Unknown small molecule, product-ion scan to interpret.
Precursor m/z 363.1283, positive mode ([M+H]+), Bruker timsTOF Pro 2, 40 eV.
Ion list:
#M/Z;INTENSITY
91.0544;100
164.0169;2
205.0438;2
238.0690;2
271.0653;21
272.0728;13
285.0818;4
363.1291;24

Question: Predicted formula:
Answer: C20H18N4OS
Question: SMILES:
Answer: O=c1[nH]c(Cc2nccn2Cc2ccccc2)nc2sc3c(c12)CCC3
